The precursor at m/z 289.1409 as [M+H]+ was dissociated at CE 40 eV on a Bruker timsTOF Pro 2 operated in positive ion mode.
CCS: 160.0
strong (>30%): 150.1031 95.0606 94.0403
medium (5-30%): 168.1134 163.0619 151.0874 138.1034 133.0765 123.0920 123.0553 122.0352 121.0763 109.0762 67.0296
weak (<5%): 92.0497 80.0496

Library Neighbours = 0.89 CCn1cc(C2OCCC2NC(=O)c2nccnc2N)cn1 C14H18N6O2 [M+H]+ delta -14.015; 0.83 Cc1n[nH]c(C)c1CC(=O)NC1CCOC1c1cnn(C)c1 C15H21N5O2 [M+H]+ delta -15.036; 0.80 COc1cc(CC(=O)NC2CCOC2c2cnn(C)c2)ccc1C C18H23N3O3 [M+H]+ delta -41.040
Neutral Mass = 288.1335
Formula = C13H16N6O2
Fragments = 150.1031 C8H12N3+; 95.0606 C5H7N2+; 94.0403 C4H4N3+
Smiles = Cn1cc(C2OCCC2NC(=O)c2nccnc2N)cn1
